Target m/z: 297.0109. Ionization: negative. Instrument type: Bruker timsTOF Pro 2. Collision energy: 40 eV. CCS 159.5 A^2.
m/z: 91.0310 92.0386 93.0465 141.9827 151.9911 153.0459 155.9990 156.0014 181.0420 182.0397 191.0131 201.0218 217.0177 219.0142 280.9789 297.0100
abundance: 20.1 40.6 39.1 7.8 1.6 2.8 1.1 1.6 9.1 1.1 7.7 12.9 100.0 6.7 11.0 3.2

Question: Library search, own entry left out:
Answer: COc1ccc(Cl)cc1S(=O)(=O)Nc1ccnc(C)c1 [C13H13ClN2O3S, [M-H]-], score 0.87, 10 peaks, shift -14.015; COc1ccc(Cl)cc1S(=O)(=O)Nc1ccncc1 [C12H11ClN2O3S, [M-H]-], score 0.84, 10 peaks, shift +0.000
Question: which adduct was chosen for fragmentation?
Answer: [M-H]-
Question: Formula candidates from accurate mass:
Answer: C19H7O2P (-0.6 ppm), C12H11ClN2O3S (+1.0 ppm), C7H6ClF3N6O2 (-3.7 ppm); 77 CHNOPSFCl formulas within 10 ppm
Question: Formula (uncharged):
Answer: C12H11ClN2O3S
Question: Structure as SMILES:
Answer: COc1ccc(Cl)cc1S(=O)(=O)Nc1cccnc1
